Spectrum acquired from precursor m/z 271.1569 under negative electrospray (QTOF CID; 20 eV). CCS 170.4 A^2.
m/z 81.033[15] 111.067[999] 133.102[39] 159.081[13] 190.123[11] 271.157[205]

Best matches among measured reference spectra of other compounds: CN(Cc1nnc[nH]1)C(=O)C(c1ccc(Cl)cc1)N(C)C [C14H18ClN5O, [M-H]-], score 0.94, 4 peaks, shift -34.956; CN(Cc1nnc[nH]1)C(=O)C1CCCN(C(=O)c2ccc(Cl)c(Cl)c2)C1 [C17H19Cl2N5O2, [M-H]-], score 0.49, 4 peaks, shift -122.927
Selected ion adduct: [M-H]-
Determine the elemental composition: C15H20N4O
Which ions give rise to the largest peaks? 133.102 C10H13-, 111.067 C4H7N4-
What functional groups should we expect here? amide, benzene ring
Enter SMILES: Cc1cc(C)c(CC(=O)N(C)Cc2nnc[nH]2)c(C)c1
